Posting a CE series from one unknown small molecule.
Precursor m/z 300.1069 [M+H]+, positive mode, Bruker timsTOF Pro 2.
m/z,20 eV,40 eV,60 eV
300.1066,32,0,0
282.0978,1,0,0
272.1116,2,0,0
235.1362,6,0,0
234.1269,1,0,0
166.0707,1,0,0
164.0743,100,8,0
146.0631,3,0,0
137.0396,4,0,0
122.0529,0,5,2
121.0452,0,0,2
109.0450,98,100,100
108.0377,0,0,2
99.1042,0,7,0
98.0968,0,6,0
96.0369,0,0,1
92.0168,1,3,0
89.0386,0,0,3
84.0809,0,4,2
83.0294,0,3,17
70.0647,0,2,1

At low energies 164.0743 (C6H14NO2S+) dominates the spectrum; 109.0450 (C7H6F+) does so at high energies.
1. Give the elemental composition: C14H18FNO3S
2. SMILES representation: c1ccc(F)c(CC(=O)N2CCS(=O)(=O)C(C)(C)C2)c1
